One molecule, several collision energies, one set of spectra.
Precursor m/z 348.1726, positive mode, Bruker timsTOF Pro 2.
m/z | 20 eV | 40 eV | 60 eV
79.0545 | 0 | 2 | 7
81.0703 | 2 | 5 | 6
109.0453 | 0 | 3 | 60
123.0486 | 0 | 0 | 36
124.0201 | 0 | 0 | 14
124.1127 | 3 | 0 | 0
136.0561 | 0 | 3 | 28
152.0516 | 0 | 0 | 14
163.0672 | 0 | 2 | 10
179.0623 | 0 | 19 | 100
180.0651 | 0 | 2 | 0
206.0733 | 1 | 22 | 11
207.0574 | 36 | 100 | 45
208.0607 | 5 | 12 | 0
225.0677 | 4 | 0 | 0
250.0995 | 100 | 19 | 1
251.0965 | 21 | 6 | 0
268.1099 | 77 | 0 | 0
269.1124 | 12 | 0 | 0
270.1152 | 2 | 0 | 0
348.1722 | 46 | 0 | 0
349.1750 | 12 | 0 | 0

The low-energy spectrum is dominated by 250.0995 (C12H13FN3O2+), the high-energy spectrum by 179.0623 (C9H8FN2O+).
adduct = [M+H]+
fragments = 268.1099 C12H15FN3O3+; 250.0995 C12H13FN3O2+; 207.0574 C10H8FN2O2+; 206.0733 C10H9FN3O+; 179.0623 C9H8FN2O+; 152.0516 C8H7FNO+; 136.0561 C8H7FN+; 123.0486 C7H6FN+
formula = C18H22FN3O3
smiles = O=C1NCCN1c1ccc(F)c(C(=O)N2CCOCC23CCCC3)c1
name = 1-(4-fluoro-3-{9-oxa-6-azaspiro[4.5]decane-6-carbonyl}phenyl)imidazolidin-2-one
